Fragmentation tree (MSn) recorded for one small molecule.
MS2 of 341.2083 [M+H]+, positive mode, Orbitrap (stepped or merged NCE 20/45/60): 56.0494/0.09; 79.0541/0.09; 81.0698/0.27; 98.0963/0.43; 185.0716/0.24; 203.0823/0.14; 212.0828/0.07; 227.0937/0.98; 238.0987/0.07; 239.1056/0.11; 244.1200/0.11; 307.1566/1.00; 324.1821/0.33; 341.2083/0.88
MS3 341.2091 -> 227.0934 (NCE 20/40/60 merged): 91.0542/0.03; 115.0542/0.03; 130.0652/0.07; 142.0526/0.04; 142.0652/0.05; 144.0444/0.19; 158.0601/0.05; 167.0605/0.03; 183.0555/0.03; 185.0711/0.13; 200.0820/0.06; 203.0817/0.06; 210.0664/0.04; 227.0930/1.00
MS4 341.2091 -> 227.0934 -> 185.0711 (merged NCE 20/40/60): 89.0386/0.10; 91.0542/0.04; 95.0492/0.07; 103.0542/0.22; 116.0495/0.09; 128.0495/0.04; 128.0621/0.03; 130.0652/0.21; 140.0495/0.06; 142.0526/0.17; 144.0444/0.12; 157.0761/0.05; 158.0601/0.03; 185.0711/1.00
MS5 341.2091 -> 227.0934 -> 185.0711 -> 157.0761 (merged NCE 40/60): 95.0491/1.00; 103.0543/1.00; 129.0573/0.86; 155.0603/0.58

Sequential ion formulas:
C18H25N6O+ -(C6H14N2)-> C12H11N4O+ -(CH2N2)-> C11H9N2O+ -(CO)-> C10H9N2+
{"formula": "C18H24N6O", "class": "Organoheterocyclic compounds > Diazines > Pyrimidines and pyrimidine derivatives", "smiles": "Cc1cccc(Nc2nc(NC3CCCCC3N)ncc2C(N)=O)c1"}
